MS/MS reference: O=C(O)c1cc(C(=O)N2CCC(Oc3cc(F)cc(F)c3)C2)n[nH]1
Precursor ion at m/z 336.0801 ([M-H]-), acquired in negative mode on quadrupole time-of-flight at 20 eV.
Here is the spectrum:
strong (>30%): 292.0916 [C14H12F2N3O2-] 265.0807 129.0153 [C6H3F2O-]
medium (5-30%): 336.0816 [C15H12F2N3O4-]
weak (<5%): 162.0668 [C8H8N3O-] 135.0559 [C7H7N2O-]
CCS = 180.6
